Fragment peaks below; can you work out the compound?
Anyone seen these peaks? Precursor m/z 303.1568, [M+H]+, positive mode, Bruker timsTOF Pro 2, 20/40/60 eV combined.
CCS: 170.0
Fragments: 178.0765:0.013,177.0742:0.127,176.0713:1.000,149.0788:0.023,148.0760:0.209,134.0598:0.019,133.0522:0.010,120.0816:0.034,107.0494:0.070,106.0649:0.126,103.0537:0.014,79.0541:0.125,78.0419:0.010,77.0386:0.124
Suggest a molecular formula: C14H18N6O2
Structure, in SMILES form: CC(=O)Nc1cc(C(=O)NC(C)c2nnnn2C)ccc1C
